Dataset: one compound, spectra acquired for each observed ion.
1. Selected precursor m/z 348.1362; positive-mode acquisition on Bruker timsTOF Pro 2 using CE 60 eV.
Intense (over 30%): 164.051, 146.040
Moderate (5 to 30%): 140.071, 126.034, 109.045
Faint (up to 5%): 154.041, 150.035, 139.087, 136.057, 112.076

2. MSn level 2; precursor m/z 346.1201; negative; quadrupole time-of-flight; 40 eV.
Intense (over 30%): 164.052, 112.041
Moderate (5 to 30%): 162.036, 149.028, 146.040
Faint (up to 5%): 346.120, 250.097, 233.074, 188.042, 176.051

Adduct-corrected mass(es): 347.1289 from 348.1362 as [M+H]+; 347.1274 from 346.1201 as [M-H]-.
formula: C17H18FN3O4
fragments: from the [M-H]- precursor, 164.052 C9H7FNO-; 162.036 C9H5FNO-; 149.028 C8H4FNO-; 146.040 C9H5FN-; 112.041 C5H6NO2-
smiles: N1(CCNC(=O)C2CC(=O)Nc3cc(F)ccc32)C(=O)CCCC1=O
name: N-[2-(2,6-dioxopiperidin-1-yl)ethyl]-7-fluoro-2-oxo-1,2,3,4-tetrahydroquinoline-4-carboxamide
